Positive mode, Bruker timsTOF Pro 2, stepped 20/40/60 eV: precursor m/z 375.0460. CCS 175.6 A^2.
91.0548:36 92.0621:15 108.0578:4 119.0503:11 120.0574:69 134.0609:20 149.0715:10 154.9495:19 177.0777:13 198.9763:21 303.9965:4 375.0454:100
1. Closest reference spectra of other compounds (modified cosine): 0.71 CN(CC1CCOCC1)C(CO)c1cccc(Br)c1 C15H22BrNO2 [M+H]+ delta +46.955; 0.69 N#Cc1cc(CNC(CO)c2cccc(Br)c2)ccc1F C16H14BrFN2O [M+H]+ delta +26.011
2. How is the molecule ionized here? [M+H]+
3. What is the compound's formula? C16H15BrN4O2
4. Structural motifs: methoxy; benzene ring; aryl bromide
5. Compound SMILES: Brc1cccc(OCCn2nnc(-c3cccc(OC)c3)n2)c1
6. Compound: 2-[2-(3-bromophenoxy)ethyl]-5-(3-methoxyphenyl)-2H-1,2,3,4-tetrazole
